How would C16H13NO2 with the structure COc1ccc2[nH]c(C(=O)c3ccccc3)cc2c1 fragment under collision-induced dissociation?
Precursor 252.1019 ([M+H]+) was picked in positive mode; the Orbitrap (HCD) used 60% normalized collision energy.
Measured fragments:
Ion m/z|rel_int
53.0384|4
77.0383|14
95.0488|88
105.0331|100
